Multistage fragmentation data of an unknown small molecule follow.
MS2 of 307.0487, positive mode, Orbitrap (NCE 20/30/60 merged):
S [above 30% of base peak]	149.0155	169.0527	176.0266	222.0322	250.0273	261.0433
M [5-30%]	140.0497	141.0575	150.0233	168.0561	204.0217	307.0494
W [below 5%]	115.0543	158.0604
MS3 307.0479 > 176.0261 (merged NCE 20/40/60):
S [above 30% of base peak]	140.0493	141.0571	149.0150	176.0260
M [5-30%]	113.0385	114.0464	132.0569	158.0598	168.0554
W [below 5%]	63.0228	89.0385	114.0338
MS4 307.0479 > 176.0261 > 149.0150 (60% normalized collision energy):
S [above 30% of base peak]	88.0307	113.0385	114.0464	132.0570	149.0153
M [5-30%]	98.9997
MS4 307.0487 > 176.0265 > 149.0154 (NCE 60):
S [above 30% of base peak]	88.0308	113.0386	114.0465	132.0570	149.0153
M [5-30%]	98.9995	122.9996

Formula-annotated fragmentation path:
C14H12ClN2O4+ -(C4H5NO4)-> C10H7ClN+ -(CHN)-> C9H6Cl+
C14H12ClN2O4+ -(C4H5NO4)-> C10H7ClN+ -(CHN)-> C9H6Cl+
- What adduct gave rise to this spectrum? [M+H]+
- Which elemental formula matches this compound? C14H11ClN2O4
- What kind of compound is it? Carboxylic acids and derivatives / Amino acids, peptides, and analogues
- What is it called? Vadadustat
- Please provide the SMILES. O=C(O)CNC(=O)c1ncc(-c2cccc(Cl)c2)cc1O
